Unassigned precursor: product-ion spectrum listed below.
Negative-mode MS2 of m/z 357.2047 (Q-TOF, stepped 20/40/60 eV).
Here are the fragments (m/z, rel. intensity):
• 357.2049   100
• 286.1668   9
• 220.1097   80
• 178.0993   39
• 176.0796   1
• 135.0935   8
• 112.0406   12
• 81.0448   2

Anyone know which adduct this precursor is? [M-H]-
MONOISOTOPIC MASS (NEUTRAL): 358.2117
Formula, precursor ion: C18H25N6O2-
Annotate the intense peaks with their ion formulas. 286.1668 C15H20N5O-; 220.1097 C11H14N3O2-; 178.0993 C9H12N3O-; 135.0935 C8H11N2-; 112.0406 C5H6NO2-
Give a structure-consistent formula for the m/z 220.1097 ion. C11H14N3O2-
Anyone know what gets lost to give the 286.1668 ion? C3H5NO
Formula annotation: C18H26N6O2
Note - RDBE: 9
Anyone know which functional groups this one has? amide, lactam, pyrazole
Identify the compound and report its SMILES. CCN1C(=O)CCC(C(=O)NCc2cn(C)nc2C)C1c1ccnn1C
